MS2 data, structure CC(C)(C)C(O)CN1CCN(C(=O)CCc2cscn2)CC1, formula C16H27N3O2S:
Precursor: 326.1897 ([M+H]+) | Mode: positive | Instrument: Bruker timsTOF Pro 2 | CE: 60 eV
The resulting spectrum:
>30%: 112.0218
5-30%: 85.0106, 98.0058, 140.0170
<5%: 70.9952, 99.0914
CCS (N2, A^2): 180.4
